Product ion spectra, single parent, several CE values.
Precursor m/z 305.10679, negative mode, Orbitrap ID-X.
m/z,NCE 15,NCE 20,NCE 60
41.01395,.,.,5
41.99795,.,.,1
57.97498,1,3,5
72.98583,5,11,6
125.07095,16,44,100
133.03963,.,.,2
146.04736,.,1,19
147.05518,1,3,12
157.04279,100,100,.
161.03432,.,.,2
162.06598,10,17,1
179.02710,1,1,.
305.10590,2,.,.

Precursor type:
[M-H]-
MS2 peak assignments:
162.06598 C8H8N3O-; 157.04279 C6H9N2OS-; 147.05518 C8H7N2O-; 146.04736 C8H6N2O-; 72.98583 CHN2S-
State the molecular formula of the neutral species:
C14H18N4O2S
Enter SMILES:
Cc1cc(C)n(NC(=S)NC(=O)CC(C)C)c(=O)c1C#N
Proposed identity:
N-(3-cyano-4,6-dimethyl-2-oxo-1(2H)-pyridinyl)-N'-(3-methylbutanoyl)thiourea
